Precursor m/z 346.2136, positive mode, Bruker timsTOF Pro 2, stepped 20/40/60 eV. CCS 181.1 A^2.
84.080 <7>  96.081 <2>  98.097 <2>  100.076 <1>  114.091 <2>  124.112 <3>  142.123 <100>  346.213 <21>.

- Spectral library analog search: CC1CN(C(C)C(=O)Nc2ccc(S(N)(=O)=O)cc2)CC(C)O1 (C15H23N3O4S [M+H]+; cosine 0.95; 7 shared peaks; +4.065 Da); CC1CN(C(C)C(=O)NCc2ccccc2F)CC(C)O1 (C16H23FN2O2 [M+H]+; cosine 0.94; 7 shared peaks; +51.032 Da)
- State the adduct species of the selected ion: [M+H]+
- Formula: C19H27N3O3
- Any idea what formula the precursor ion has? C19H28N3O3+
- Which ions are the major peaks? 142.123 C8H16NO+; 124.112 C8H14N+; 84.080 C5H10N+
- 2D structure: CC1CN(C(C)C(=O)Nc2ccccc2N2CCCC2=O)CC(C)O1
